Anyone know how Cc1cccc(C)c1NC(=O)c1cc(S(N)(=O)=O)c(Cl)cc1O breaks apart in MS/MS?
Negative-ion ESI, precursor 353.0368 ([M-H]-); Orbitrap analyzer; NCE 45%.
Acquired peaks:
77.9652 999
78.0347 26
122.0244 103
126.9952 632
169.9913 189
195.9702 83
205.9675 140
256.0526 46
273.0550 278
274.0627 677
353.0346 457
